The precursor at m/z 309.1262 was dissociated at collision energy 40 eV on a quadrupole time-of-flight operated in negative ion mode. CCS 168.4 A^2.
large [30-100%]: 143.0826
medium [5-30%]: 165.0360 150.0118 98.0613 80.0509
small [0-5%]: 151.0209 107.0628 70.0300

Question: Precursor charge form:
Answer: [M-H]-
Question: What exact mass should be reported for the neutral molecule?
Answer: 310.1329
Question: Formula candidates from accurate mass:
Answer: C15H19FN2O4 (+1.9 ppm), C16H20F2N2S (+6.3 ppm), C8H16F2N8O3 (+6.9 ppm), C23H18O (-7.4 ppm), C15H22ClF3O (+7.6 ppm); 39 CHNOPSFCl formulas within 10 ppm
Question: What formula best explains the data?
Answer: C15H19FN2O4
Question: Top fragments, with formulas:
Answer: 165.0360 C9H6FO2-, 151.0209 C8H4FO2-, 150.0118 C8H3FO2-, 143.0826 C6H11N2O2-, 98.0613 C5H8NO-, 80.0509 C5H6N-
Question: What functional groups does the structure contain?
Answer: amide, alcohol, methoxy, benzene ring, piperidine, aryl fluoride
Question: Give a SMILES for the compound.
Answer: COc1ccc(F)cc1CC(=O)N1CCCC(O)(C(N)=O)C1
